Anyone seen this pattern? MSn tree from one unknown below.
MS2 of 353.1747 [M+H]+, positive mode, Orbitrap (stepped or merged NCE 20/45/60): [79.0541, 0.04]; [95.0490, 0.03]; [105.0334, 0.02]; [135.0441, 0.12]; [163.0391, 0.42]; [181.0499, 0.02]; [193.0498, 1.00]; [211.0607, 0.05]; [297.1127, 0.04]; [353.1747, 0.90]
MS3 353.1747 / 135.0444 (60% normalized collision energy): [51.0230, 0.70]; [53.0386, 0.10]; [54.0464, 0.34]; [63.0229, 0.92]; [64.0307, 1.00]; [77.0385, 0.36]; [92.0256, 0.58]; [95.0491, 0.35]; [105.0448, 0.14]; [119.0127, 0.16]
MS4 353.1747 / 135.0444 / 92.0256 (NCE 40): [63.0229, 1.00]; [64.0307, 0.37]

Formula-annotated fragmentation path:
C22H25O4+, minus C14H18O2 gives C8H7O2+, minus C2H3O gives C6H4O+
FORMULA: C22H24O4
CLASS: Flavonoids / Flavans
NP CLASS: Shikimates and Phenylpropanoids; Flavonoids; Flavanones
NAME: candidone
SMILES: COc1cc(OC)c2c(c1CC=C(C)C)OC(c1ccccc1)CC2=O
